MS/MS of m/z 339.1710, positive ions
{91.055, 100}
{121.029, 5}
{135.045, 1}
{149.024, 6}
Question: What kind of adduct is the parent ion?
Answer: [M+H]+
Question: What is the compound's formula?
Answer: C20H22N2O3
Question: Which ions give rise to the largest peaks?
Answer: 149.024 C8H5O3+, 121.029 C7H5O2+, 91.055 C7H7+
Question: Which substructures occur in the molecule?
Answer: carboxylic acid, amide, tertiary amine, benzene ring, pyrrolidine
Question: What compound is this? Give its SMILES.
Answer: CC1CN(Cc2ccccc2)CC1NC(=O)c1cccc(C(=O)O)c1
Question: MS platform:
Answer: Bruker timsTOF Pro 2
Question: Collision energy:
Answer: 60 eV
Question: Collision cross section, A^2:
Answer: 186.7
